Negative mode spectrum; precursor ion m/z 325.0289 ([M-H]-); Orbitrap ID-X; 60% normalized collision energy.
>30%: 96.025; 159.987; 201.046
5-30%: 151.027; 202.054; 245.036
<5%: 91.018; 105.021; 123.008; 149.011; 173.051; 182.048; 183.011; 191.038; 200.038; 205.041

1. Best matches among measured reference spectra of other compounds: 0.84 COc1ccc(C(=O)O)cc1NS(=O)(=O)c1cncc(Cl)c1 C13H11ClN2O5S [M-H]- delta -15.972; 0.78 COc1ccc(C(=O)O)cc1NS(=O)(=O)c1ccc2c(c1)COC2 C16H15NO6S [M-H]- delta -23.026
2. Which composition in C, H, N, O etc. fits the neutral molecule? C13H11FN2O5S
3. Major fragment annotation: 151.027 C7H5NO3-; 149.011 C7H3NO3-; 96.025 C5H3FN-; 91.018 C6H3O-
4. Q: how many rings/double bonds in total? 9
5. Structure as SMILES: COc1ccc(C(=O)O)cc1NS(=O)(=O)c1cncc(F)c1
